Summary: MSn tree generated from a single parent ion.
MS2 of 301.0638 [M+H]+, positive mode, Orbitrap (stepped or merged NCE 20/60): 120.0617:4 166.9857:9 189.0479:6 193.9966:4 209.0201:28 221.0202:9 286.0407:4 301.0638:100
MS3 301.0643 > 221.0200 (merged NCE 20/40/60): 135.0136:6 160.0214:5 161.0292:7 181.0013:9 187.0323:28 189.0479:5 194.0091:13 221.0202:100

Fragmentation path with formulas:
C13H15F2N2S2+ -(C3H6F2)-> C10H9N2S2+
Q: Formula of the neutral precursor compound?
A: C13H14F2N2S2
Q: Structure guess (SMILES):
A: CSc1cccc2sc(N3CCC(F)(F)CC3)nc12
